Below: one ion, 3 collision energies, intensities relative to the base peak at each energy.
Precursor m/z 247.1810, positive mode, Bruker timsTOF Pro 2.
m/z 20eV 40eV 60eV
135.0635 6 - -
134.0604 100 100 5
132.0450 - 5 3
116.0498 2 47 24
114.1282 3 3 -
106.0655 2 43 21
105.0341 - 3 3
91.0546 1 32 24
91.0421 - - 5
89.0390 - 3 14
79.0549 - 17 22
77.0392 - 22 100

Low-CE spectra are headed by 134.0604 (C8H8NO+); high-CE spectra are headed by 77.0392 (C6H5+).
1. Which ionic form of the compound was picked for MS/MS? [M+H]+
2. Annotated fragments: 134.0604 C8H8NO+; 116.0498 C8H6N+; 106.0655 C7H8N+; 91.0546 C7H7+; 89.0390 C7H5+; 79.0549 C6H7+; 77.0392 C6H5+
3. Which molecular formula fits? C15H22N2O
4. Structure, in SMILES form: CNc1ccccc1C(=O)N1CCC(C)CC1C
